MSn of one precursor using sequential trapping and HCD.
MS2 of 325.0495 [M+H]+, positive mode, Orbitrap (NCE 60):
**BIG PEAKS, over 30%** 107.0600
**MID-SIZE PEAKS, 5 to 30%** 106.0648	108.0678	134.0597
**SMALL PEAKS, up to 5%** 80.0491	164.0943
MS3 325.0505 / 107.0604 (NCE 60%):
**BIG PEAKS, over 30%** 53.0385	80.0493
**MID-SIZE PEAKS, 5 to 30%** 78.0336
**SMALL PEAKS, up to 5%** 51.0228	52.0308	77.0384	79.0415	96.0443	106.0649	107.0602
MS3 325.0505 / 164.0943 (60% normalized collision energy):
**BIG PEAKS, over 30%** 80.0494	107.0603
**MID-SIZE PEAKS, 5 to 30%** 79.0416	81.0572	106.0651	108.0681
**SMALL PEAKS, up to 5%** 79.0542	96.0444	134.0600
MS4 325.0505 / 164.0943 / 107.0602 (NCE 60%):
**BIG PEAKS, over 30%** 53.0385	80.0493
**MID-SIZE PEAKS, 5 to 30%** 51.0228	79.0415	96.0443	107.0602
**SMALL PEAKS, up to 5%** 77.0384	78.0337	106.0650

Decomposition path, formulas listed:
C15H15Cl2N2O2+, minus C9H8Cl2O2 gives C6H7N2+
C15H15Cl2N2O2+, minus C6H3Cl2O gives C9H12N2O+, minus C3H5O gives C6H7N2+
Formula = C15H14Cl2N2O2
Name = 2-(2,4-dichlorophenoxy)-N-(pyridin-4-ylmethyl)propanamide
Smiles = O=C(NCc1ccncc1)C(C)Oc1ccc(Cl)cc1Cl
